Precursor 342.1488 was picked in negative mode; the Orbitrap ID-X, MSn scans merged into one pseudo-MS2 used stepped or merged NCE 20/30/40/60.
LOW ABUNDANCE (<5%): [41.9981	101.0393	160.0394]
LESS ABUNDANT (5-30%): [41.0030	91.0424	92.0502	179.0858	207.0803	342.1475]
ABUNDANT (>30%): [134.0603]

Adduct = [M-H]-
Fragments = 207.0803 C15H11O-, 134.0603 C8H8NO-, 41.0030 C2HO-
Formula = C23H21NO2
Rdbe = 14
Smiles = CC(=O)c1cccc(NC(=O)c2ccccc2CCc2ccccc2)c1
